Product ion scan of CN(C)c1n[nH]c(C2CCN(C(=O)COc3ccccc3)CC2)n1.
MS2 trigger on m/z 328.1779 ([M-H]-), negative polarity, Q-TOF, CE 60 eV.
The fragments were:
30-100%: 194.1414 [C9H16N5-] 192.1255 [C9H14N5-] 179.1179 178.1096 [C8H12N5-] 137.0829 [C6H9N4-] 93.0353 [C6H5O-]
5-30%: 177.1017 176.0938 [C8H10N5-] 150.0904 149.0836 [C7H9N4-] 122.0589 92.0507 [C6H6N-]
CCS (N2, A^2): 188.2
